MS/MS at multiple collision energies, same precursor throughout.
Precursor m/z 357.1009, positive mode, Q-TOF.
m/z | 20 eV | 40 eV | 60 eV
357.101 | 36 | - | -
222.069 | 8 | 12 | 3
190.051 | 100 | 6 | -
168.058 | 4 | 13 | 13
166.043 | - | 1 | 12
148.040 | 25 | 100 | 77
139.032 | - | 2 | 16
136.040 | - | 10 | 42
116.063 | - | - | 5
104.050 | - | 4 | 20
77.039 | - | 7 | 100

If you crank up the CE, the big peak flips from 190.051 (C10H8NO3+) to 77.039 (C6H5+).
ADDUCT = [M+H]+
FORMULA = C19H17ClN2O3
SMILES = O=C(CCn1c(=O)oc2ccccc21)N1CCc2ccc(Cl)cc2C1
